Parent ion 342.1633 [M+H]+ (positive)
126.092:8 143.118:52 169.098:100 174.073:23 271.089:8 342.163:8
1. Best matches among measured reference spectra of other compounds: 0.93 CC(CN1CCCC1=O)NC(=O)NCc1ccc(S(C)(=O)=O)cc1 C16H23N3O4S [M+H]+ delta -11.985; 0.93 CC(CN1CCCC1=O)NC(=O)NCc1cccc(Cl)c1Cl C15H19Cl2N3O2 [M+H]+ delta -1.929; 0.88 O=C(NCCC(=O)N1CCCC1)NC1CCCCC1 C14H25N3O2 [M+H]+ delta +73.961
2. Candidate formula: C16H21F2N3O3
3. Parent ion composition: C16H22F2N3O3+
4. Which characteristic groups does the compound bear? amide; urea; benzene ring; pyrrolidine; aryl fluoride
5. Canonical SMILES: O=C(NCCOc1ccc(F)cc1F)NCCC(=O)N1CCCC1
6. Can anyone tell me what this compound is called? 1-[2-(2,4-difluorophenoxy)ethyl]-3-[3-oxo-3-(pyrrolidin-1-yl)propyl]urea
7. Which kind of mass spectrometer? Bruker timsTOF Pro 2
8. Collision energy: 20 eV
9. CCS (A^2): 177.6
